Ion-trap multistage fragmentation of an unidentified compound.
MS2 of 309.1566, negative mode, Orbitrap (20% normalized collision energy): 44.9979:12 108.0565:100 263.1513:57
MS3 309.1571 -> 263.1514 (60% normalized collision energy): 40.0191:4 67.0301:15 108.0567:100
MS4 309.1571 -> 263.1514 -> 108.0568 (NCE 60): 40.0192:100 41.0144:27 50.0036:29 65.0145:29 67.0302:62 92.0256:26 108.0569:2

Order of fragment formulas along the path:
C14H21N4O4- -(CH2O2)-> C13H19N4O2- -(C8H13NO2)-> C5H6N3-
adduct: [M+HCOO]-
formula: C13H20N4O2
smiles: Cc1nccc(NC(=O)NC(C)C2CCOCC2)n1
